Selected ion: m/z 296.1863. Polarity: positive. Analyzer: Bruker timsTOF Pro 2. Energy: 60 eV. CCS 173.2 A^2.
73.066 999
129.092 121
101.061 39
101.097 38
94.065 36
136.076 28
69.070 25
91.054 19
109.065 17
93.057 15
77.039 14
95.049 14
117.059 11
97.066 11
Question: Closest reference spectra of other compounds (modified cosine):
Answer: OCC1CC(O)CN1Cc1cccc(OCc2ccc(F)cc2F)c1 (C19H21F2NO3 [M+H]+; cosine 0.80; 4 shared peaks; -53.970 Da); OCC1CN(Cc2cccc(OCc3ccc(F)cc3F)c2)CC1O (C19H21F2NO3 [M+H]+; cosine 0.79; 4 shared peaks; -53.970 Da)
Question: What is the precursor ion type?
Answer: [M+H]+
Question: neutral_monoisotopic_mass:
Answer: 295.1784
Question: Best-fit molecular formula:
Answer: C16H25NO4
Question: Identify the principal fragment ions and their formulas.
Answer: 129.092 C7H13O2+; 101.061 C5H9O2+; 73.066 C4H9O+
Question: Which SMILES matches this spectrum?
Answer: COC(=O)C(C)(C)CCN1CCOC(c2ccc(C)o2)C1
